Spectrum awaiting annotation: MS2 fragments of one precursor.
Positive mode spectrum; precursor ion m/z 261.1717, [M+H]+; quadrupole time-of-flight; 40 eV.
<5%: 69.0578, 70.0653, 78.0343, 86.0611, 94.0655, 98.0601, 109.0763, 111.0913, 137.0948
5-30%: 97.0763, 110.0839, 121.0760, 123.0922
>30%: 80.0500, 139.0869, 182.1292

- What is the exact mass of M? 260.1637
- Give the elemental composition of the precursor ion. C14H21N4O+
- Product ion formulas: 182.1292 C9H16N3O+, 139.0869 C7H11N2O+, 80.0500 C5H6N+
- Which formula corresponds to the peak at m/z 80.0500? C5H6N+
- From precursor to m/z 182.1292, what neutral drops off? C5H5N
- Molecular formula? C14H20N4O
- Unsaturation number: 7
- Which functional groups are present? tertiary amine; morpholine; pyrazole
- Resolved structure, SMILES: c1(C2COCCN2Cc2cc[nH]c2)c(C)n[nH]c1C
- Identify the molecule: 3-(3,5-dimethyl-1H-pyrazol-4-yl)-4-[(1H-pyrrol-3-yl)methyl]morpholine
